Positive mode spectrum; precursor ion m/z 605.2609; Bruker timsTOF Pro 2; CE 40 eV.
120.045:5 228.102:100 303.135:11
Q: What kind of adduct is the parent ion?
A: [2M+H]+
Q: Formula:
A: C16H18N2O4
Q: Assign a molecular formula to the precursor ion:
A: C32H37N4O8+
Q: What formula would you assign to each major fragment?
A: 303.135 C16H19N2O4+, 228.102 C14H14NO2+, 120.045 C7H6NO+
Q: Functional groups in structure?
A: carboxylic acid; amide; benzene ring
Q: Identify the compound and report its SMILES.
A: C1CC12CC(C(=O)Nc1ccc(C(=O)NCC(=O)O)cc1)C2
